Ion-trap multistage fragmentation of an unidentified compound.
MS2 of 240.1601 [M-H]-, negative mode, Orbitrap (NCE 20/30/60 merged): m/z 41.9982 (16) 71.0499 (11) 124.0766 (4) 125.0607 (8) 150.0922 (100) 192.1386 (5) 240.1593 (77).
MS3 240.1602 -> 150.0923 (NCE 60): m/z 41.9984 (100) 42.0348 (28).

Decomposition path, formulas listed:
C13H22NO3- -(C4H10O2)-> C9H12NO-
Formula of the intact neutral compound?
C13H23NO3
What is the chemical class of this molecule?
Lipids and lipid-like molecules > Fatty Acyls > Fatty amides
Proposed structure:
CC(O)(CC)C(CO)NC(=O)C(C)=CC=CC
